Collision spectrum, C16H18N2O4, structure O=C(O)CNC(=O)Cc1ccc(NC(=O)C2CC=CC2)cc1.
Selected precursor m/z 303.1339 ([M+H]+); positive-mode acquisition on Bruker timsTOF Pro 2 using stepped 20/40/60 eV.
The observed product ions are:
ProductMz = 106.066,200.108,228.103,132.044,303.134,67.055,160.040,77.038
Rel. Int. = 100,39,21,11,6,4,4,4
annotation = C7H8N+,C13H14NO+,C14H14NO2+,C8H6NO+,C16H19N2O4+,C5H7+,C9H6NO2+,C6H5+
